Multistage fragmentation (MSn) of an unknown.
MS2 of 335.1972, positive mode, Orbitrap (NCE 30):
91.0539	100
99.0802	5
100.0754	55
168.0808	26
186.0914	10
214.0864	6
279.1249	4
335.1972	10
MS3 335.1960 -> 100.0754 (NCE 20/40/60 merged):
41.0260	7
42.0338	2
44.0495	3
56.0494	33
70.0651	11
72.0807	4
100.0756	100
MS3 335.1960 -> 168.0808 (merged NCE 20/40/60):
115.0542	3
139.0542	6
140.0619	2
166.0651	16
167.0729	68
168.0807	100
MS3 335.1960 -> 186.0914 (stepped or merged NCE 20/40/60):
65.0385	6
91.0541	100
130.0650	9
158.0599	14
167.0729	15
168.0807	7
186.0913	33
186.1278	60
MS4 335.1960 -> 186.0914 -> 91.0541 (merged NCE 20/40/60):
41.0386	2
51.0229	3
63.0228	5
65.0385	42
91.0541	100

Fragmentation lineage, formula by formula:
C18H27N2O4+ -(C13H17NO3)-> C5H10NO+
C18H27N2O4+ -(C6H17NO4)-> C12H10N+
C18H27N2O4+ -(C6H15NO3)-> C12H12NO+ -(C5H5NO)-> C7H7+
1. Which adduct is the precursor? [M+H]+
2. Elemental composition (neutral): C18H26N2O4
3. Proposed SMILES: O=C(OCc1ccccc1)N1CCCC(O)(CN2CCOCC2)C1
